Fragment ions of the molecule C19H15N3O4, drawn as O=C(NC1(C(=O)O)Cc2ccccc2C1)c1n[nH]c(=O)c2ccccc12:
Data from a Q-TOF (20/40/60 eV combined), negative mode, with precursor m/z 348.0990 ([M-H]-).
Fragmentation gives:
mz,intensity,formula
102.035,8,
115.056,7,C9H7-
127.031,11,C8H3N2-
130.067,79,C9H8N-
145.041,9,C8H5N2O-
147.056,6,C8H7N2O-
173.036,100,C9H5N2O2-
348.100,41,C19H14N3O4-
